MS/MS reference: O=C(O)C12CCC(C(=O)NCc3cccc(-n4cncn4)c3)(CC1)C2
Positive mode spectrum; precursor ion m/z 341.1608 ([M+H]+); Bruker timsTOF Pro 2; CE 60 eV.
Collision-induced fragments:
[77.0389,33] = C6H5+
[78.0341,3]
[89.0391,18] = C7H5+
[91.0544,5] = C7H7+
[93.0705,12] = C7H9+
[95.0860,3] = C7H11+
[103.0547,8] = C8H7+
[104.0500,46] = C7H6N+
[131.0611,94]
[146.0718,2] = C8H8N3+
[157.0631,2]
[158.0718,100] = C9H8N3+
[173.0830,3] = C9H9N4+
[201.0779,2] = C10H9N4O+
Collision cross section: 185.8
